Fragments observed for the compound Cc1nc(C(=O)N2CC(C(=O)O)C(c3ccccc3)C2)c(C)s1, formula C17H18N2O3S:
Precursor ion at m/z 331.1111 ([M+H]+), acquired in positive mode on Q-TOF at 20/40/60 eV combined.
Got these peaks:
big peaks [> 30 %]: 140.0168
mid-size peaks [5–30 %]: 70.9955 98.9904 174.0918 331.1116
small peaks [≤ 5 %]: 158.0276
